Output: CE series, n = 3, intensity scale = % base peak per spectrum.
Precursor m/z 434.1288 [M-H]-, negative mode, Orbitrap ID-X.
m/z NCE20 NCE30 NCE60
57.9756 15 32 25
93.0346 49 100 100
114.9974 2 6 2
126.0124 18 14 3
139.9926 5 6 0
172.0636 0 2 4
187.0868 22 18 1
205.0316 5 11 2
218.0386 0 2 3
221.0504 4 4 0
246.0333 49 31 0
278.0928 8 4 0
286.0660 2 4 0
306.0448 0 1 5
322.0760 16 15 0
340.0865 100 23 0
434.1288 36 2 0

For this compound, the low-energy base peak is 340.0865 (C16H14N5O2S-) and the high-energy base peak is 93.0346 (C6H5O-).
{"formula": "C22H21N5O3S", "smiles": "Cc1c(C(=O)CSc2n[nH]c(COc3ccccc3)n2)c(=O)n(-c2ccccc2)n1C"}
